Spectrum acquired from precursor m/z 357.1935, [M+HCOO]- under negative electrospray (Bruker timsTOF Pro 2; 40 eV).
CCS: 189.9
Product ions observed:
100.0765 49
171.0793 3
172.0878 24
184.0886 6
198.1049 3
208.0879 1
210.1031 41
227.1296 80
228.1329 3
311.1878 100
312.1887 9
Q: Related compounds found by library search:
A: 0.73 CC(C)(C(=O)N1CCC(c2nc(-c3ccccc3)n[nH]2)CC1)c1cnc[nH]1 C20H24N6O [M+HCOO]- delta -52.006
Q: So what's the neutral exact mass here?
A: 312.1950
Q: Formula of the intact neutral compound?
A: C18H24N4O
Q: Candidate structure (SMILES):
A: CC(C)CC(=O)NC1CCc2nnc(Cc3ccccc3)n2C1
